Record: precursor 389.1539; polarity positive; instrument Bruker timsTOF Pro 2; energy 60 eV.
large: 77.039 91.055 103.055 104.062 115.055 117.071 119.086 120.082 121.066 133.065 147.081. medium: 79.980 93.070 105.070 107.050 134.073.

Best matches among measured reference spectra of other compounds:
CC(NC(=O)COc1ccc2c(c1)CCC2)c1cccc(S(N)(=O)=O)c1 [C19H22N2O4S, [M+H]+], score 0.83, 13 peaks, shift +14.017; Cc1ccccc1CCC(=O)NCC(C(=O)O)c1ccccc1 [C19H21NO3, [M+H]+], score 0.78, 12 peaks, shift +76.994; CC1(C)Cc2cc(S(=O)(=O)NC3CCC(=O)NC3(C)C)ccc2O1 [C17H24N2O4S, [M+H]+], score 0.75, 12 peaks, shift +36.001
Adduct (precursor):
[M+H]+
Which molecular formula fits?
C20H24N2O4S
Which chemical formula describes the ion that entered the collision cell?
C20H25N2O4S+
Determine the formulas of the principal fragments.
147.081 C10H11O+, 120.082 C8H10N+, 119.086 C9H11+, 117.071 C9H9+, 115.055 C9H7+, 104.062 C8H8+, 103.055 C8H7+, 91.055 C7H7+
Neutral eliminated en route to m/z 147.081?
C10H14N2O3S
Key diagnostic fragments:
91.055 = benzyl/tropylium; 77.039 = phenyl
Propose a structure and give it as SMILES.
CC(c1ccc(S(N)(=O)=O)cc1)N(C)C(=O)COc1ccc2c(c1)CCC2
